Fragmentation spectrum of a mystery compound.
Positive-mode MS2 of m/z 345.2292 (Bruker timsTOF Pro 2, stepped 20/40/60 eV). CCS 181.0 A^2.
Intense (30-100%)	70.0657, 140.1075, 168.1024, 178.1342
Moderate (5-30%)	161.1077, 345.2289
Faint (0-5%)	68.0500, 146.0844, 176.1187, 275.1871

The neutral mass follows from [M+H]+ as 345.2292 - 1.0073 = 344.2219 Da.
Mass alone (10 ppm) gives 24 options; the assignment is C19H28N4O2, error +2.0 ppm, RDBE 8.
Formulas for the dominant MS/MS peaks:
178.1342 C10H16N3+, loss of C9H13NO2
168.1024 C9H14NO2+, loss of C10H15N3
161.1077 C10H13N2+, loss of C9H16N2O2
140.1075 C8H14NO+, loss of C11H15N3O
70.0657 C4H8N+, loss of C15H21N3O2; pyrrolinium (proline/pyrrolidine immonium)
Which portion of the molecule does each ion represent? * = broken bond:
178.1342 *N1CCC(c2nccc(C)n2)CC1
168.1024 *C(=O)C1CCCN1C(=O)CCC
161.1077 *CCC(CC*)c1nccc(C)n1
140.1075 *C1CCCN1C(=O)CCC
The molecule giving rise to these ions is CCCC(=O)N1CCCC1C(=O)N1CCC(c2nccc(C)n2)CC1 (C19H28N4O2).
